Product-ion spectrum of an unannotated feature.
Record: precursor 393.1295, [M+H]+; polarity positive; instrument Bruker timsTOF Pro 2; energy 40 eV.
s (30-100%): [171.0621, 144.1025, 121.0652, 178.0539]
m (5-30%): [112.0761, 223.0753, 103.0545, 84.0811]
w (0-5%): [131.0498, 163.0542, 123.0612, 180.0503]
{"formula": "C16H22F2N2O5S", "smiles": "O=S(=O)(NC(C)c1ccc(OC(F)F)cc1)N1CCC(C(=O)OC)CC1"}
